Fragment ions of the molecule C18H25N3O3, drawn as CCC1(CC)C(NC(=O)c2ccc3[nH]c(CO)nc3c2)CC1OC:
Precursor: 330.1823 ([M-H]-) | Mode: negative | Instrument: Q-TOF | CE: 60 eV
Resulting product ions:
117.0464 100 C7H5N2-
116.0384 30 C7H4N2-
186.0680 20 C10H8N3O-
115.0307 7 C7H3N2-
143.0621 7 C9H7N2-
142.0415 5 C8H4N3-
146.0489 4 C8H6N2O-
144.0336 4 C8H4N2O-
CCS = 191.3
